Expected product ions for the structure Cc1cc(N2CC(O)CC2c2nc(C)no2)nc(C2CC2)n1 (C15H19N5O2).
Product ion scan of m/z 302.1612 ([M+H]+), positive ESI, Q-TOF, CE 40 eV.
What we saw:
92.0503 = 8
133.0768 = 16 "C8H9N2+"
134.0837 = 9 "C8H10N2+"
160.0875 = 100 "C9H10N3+"
174.1037 = 33 "C10H12N3+"
175.1110 = 39
176.0828 = 15 "C9H10N3O+"
190.1344 = 13 "C11H16N3+"
200.1191 = 69 "C12H14N3+"
218.1294 = 63 "C12H16N3O+"
245.1401 = 9
302.1620 = 32 "C15H20N5O2+"
